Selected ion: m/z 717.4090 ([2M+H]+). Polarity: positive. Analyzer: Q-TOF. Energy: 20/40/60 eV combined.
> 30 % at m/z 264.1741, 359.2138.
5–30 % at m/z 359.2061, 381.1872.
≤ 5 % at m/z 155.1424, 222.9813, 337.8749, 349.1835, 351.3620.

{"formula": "C19H26N4O3", "fragments": "359.2061 C19H27N4O3+", "groups": "amide; methoxy; pyridine; pyrrolidine; pyrazole", "smiles": "COC1CC(COc2cccnc2)N(C(=O)CCc2c(C)n[nH]c2C)C1"}
